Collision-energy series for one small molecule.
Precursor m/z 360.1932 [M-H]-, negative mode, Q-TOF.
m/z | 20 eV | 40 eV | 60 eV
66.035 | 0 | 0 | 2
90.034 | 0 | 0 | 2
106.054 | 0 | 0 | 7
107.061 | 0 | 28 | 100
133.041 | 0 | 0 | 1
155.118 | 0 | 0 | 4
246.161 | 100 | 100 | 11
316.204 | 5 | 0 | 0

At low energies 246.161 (C14H20N3O-) dominates the spectrum; 107.061 (C6H7N2-) does so at high energies.
1. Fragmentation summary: 246.161 C14H20N3O-, 107.061 C6H7N2-
2. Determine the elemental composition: C19H27N3O4
3. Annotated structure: CC(C)(C(=O)O)C(=O)Nc1cccc(NC(=O)CN2CCCCCC2)c1
